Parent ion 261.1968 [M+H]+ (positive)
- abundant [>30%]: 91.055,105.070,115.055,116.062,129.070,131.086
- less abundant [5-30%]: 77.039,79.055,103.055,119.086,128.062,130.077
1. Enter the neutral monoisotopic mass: 260.1889
2. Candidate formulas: C13H25FN2O2 (-1.9 ppm), C16H24N2O (+2.5 ppm), C14H29O2P (-3.8 ppm), C15H29ClO (-4.5 ppm), C9H21FN8 (+8.5 ppm)
3. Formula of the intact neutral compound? C16H24N2O
4. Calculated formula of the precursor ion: C16H25N2O+
5. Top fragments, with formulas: 131.086 C10H11+; 116.062 C9H8+; 115.055 C9H7+; 105.070 C8H9+; 91.055 C7H7+
6. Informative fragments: 91.055 = benzyl/tropylium, 77.039 = phenyl
7. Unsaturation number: 6
8. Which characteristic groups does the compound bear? amide; primary amine; benzene ring; pyrrolidine
9. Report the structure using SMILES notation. CCC1C(c2ccc(C)cc2)CCN1C(=O)CCN
10. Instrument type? Bruker timsTOF Pro 2
11. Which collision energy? 60 eV
12. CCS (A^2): 167.8
